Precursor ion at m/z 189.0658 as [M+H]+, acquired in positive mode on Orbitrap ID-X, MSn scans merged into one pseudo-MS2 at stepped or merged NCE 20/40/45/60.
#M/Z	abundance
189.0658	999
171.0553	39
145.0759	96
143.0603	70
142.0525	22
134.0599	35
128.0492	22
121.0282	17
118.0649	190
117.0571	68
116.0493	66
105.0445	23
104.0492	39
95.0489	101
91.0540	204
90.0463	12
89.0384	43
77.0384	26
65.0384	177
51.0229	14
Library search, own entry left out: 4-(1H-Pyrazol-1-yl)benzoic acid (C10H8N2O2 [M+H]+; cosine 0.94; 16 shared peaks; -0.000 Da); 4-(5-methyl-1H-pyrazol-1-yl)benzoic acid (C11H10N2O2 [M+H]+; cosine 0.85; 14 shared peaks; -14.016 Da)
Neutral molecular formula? C10H8N2O2
Resolved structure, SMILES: O=C(O)c1cccc(-n2cccn2)c1
Identify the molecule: 3-(1H-pyrazol-1-yl)benzoic acid
